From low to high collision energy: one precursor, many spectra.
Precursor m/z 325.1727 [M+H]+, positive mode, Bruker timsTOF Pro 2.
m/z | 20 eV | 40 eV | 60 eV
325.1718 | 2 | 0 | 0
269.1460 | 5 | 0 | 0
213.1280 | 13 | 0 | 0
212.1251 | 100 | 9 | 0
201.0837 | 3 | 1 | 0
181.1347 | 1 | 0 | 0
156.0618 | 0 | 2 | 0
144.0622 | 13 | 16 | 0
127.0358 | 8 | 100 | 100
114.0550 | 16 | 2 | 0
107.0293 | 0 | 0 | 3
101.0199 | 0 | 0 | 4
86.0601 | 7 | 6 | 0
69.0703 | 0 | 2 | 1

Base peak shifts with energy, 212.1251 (C12H16F2N+) first, then 127.0358 (C7H5F2+) at the top of the ramp.
Molecular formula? C17H22F2N2O2. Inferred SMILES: CCC(=O)NCC(=O)N(Cc1cc(F)ccc1F)C1CCCC1.
